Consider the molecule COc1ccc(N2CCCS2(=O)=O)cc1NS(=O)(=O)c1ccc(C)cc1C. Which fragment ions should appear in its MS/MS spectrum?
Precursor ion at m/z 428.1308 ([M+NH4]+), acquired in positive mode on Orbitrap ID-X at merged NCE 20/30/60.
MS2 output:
121.0757 4 C7H9N2+
135.0549 10 C7H7N2O+
150.0784 33 C8H10N2O+
163.0866 14 C9H11N2O+
178.1100 5 C10H14N2O+
227.0485 34 C9H11N2O3S+
242.0719 100
319.1116 20 C16H19N2O3S+
